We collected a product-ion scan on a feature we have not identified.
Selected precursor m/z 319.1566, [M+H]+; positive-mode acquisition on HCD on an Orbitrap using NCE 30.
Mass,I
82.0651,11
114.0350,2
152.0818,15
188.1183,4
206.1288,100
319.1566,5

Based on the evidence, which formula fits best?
C16H19FN4O2
What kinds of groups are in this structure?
alcohol; aniline nitrogen; pyridine; piperidine; pyrimidine; aryl fluoride
Canonical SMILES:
Cc1cc(N2CCC(Oc3ncccc3F)CC2)nc(CO)n1
